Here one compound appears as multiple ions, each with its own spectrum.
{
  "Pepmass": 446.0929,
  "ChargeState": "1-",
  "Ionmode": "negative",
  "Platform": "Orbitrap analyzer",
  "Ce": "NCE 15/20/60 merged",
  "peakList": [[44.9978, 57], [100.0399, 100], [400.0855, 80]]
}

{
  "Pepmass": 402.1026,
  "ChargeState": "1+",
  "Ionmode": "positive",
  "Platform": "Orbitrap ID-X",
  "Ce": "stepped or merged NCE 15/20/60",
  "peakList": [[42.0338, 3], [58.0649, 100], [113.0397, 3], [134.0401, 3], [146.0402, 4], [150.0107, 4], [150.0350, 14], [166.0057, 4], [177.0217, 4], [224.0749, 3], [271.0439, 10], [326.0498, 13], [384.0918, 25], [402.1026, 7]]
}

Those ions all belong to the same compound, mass 401.0947 from 446.0929 as [M+HCOO]-, 401.0953 from 402.1026 as [M+H]+.
Question: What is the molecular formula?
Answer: C20H17ClFN3O3
Question: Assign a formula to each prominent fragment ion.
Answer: from the [M+HCOO]- precursor, 400.0855 C20H16ClFN3O3-; 100.0399 C4H6NO2-
Question: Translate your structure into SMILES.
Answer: CC(CO)NC(=O)c1cc(-c2ccc(Cl)cc2)nn(-c2cccc(F)c2)c1=O
